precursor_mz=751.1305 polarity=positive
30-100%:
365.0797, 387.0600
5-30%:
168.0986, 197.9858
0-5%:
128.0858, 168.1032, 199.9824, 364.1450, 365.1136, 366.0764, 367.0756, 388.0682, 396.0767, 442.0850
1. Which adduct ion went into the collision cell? [2M+Na]+
2. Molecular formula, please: C14H15F3N2O4S
3. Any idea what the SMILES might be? CC1C(C(F)(F)F)CCCN1S(=O)(=O)c1ccc2[nH]c(=O)oc2c1
4. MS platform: Bruker timsTOF Pro 2
5. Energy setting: 20/40/60 eV combined
6. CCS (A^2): 260.2
